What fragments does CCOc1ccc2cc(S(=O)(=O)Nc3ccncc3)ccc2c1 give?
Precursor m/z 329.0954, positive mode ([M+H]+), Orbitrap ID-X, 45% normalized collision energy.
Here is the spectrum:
tall (> 30 %)	199.0865; 171.0803 [C12H11O+]; 187.0752; 189.0909; 157.0065 [C5H5N2O2S+]; 159.0439; 94.0523 [C5H6N2+]
medium (5–30 %)	329.0949 [C17H17N2O3S+]; 93.0445 [C5H5N2+]; 147.0438; 171.0549; 161.0595
